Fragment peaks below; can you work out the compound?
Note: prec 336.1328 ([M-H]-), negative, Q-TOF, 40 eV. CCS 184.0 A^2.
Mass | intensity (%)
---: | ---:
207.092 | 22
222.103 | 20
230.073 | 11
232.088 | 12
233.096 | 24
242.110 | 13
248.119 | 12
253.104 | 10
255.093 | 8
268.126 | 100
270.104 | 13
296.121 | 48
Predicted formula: C17H18F3N3O. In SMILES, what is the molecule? Cc1cc(C)n(-c2ccc(NC(=O)C3(C)CC(F)(F)C3)cc2F)n1.
